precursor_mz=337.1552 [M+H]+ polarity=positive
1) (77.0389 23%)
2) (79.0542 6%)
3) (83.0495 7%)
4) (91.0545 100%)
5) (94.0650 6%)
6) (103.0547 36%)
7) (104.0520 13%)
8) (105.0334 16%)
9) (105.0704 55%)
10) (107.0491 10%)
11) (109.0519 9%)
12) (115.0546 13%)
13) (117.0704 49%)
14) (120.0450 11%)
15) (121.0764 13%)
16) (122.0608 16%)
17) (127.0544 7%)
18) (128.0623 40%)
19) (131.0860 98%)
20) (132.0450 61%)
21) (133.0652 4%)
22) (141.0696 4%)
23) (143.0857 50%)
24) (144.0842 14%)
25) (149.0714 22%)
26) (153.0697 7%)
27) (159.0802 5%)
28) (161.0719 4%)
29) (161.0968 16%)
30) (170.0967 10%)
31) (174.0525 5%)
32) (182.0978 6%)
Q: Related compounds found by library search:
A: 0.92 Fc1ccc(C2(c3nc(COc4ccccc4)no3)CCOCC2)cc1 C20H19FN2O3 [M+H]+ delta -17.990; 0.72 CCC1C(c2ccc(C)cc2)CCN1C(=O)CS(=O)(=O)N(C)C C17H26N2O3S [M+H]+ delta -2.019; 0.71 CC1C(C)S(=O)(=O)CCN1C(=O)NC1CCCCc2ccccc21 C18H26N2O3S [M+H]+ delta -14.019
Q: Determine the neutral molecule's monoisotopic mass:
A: 336.1474
Q: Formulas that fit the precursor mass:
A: C13H25F4O3P (+0.5 ppm), C20H20N2O3 (+1.6 ppm), C8H20F4N8S (+3.4 ppm), C9H22F2N4O7 (+6.7 ppm), C17H24N2O3S (-8.4 ppm); 51 CHNOPSFCl formulas within 10 ppm
Q: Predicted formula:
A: C20H20N2O3
Q: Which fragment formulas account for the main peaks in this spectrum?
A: 131.0860 C10H11+, 105.0704 C8H9+, 91.0545 C7H7+
Q: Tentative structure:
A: c1ccc(OCc2noc(C3(c4ccccc4)CCOCC3)n2)cc1
Q: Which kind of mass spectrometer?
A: Bruker timsTOF Pro 2
Q: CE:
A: 40 eV
Q: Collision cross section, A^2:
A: 176.6
